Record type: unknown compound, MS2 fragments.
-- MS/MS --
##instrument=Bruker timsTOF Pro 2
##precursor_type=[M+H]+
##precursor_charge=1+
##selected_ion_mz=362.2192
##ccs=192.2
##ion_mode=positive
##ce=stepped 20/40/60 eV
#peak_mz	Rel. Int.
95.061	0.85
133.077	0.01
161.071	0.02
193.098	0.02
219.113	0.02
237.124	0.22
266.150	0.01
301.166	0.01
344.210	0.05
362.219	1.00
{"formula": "C18H27N5O3", "smiles": "COCCn1nc2c(c1C(=O)N(C)Cc1cncn1C)CC(C)OC2C"}
